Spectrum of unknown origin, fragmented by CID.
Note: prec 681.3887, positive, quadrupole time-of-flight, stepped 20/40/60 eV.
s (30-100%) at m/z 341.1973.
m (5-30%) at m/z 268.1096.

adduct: [2M+H]+
formula: C19H24N4O2
groups: amide; benzene ring; imidazole
smiles: CCC(C)NC(=O)c1ccc(NC(=O)C2CCn3cncc3C2)cc1
